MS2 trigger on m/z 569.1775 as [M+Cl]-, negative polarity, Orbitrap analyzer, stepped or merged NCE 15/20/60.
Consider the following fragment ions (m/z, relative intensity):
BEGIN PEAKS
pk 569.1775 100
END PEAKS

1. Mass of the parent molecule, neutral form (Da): 534.2101
2. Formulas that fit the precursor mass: C20H37ClF2N4O6S (-1.8 ppm), C24H43Cl2F2O2PS (+2.7 ppm), C40H26N2 (-2.8 ppm), C27H34O11 (-3.8 ppm); 215 CHNOPSFCl formulas within 5 ppm
3. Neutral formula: C27H34O11
